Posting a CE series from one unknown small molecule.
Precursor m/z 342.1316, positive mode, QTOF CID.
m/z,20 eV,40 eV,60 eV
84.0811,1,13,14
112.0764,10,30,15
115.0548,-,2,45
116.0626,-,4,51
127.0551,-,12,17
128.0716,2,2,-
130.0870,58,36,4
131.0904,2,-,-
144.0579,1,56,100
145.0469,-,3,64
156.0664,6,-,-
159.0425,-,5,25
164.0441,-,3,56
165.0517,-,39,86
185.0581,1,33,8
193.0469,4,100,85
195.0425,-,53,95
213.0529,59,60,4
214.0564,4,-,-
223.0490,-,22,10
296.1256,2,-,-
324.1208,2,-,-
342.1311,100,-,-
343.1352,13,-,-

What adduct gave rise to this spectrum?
[M+H]+
Can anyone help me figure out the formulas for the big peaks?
213.0529 C11H8F3O+, 195.0425 C11H6F3+, 185.0581 C10H8F3+, 159.0425 C8H6F3+, 130.0870 C6H12NO2+, 116.0626 C9H8+, 112.0764 C6H10NO+, 84.0811 C5H10N+
Assigned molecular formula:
C17H18F3NO3
Give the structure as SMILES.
O=C(O)C1CCN(C(=O)C2CC2c2cccc(C(F)(F)F)c2)CC1
